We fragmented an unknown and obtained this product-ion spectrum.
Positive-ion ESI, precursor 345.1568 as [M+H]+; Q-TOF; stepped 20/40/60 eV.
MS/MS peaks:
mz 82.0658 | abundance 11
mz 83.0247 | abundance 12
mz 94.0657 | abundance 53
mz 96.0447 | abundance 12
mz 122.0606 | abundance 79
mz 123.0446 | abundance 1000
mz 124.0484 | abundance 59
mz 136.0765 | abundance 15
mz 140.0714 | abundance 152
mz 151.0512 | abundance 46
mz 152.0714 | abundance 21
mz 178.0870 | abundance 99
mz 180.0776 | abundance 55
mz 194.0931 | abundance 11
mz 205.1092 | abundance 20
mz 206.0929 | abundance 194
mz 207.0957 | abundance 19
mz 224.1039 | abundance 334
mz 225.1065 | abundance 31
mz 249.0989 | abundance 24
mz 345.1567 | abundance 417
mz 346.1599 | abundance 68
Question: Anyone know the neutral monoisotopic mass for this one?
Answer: 344.1485
Question: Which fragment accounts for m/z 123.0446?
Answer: C7H7O2+
Question: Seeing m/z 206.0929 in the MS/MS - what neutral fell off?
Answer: C7H9NO2
Question: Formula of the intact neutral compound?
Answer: C17H20N4O4
Question: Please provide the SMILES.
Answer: Cc1noc(C2CC(=O)N(C3CN(C(=O)c4oc(C)cc4C)C3)C2)n1
Question: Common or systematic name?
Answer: 1-[1-(3,5-dimethylfuran-2-carbonyl)azetidin-3-yl]-4-(3-methyl-1,2,4-oxadiazol-5-yl)pyrrolidin-2-one
